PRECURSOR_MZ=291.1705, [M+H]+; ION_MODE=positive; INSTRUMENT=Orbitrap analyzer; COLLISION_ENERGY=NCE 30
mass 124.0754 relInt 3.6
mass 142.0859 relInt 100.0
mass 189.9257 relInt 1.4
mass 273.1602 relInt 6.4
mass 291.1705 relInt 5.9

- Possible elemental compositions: C16H22N2O3 (+0.6 ppm), C9H22N8OS (-1.7 ppm), C11H23ClN6O (+3.6 ppm); 6 CHNOPSFCl formulas within 5 ppm
- Which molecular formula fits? C16H22N2O3
- Exercise: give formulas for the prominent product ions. 273.1602 C16H21N2O2+; 142.0859 C7H12NO2+; 124.0754 C7H10NO+
- Moieties: carboxylic acid, amide, tertiary amine, benzene ring, piperidine
- Molecular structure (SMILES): Cc1ccc(NC(=O)CN2CCC(C(=O)O)CC2)c(C)c1
